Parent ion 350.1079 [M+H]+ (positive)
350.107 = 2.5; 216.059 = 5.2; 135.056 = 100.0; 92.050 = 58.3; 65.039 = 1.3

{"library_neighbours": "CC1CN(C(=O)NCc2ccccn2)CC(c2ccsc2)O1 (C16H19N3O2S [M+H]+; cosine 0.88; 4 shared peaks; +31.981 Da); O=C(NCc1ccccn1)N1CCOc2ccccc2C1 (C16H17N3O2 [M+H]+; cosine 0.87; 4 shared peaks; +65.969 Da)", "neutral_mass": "349.0993", "candidate_formulas": "C13H19NO10 (-0.8 ppm), C16H22Cl2FNO2 (-1.5 ppm), C18H21ClNO2P (+2.2 ppm), C17H17ClFN3O2 (+3.7 ppm); 85 CHNOPSFCl formulas within 10 ppm", "formula": "C17H17ClFN3O2", "fragments": "216.059 C10H12ClFNO+; 135.056 C7H7N2O+", "rdbe": "10", "smiles": "O=C(NCc1ccccn1)N1CCOC(c2ccc(F)c(Cl)c2)C1", "name": "2-(3-chloro-4-fluorophenyl)-N-[(pyridin-2-yl)methyl]morpholine-4-carboxamide", "instrument": "Bruker timsTOF Pro 2", "collision_energy": "20/40/60 eV combined"}
